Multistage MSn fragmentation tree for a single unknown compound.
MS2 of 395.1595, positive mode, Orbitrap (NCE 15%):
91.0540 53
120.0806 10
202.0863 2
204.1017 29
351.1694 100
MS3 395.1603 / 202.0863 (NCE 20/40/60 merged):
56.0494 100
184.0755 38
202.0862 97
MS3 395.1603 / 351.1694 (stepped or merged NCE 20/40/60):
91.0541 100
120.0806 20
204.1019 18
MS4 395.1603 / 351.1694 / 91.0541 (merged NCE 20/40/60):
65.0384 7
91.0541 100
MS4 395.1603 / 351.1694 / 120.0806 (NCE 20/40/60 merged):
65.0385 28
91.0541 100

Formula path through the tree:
C22H23N2O5+, minus C10H11NO3 gives C12H12NO2+
C22H23N2O5+, minus CO2 gives C21H23N2O3+, minus C14H16N2O3 gives C7H7+
C22H23N2O5+, minus CO2 gives C21H23N2O3+, minus C13H13NO3 gives C8H10N+
Question: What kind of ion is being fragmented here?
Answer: [M+H]+
Question: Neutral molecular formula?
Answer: C22H22N2O5
Question: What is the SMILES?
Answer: O=C(NCC(=O)N1CCC2(CC1)OC(=O)c1ccccc12)OCc1ccccc1
